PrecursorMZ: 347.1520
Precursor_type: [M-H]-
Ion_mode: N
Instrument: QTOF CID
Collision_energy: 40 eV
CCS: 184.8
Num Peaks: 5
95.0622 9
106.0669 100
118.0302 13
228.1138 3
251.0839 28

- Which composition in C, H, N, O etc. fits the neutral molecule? C20H20N4O2
- In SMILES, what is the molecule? C(=O)(Nc1ccccc1C(=O)Nc1cccc(C)c1)c1cc(C)nn1C
